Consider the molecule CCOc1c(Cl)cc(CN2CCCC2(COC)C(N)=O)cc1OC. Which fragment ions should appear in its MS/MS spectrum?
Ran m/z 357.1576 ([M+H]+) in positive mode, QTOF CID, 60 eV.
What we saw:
High (30-100%) at m/z 128.0029, 155.9981, 171.0215.
Mid (5-30%) at m/z 77.0393, 121.0292.
Low (0-5%) at m/z 79.0556, 92.0261, 120.0213, 141.0111.
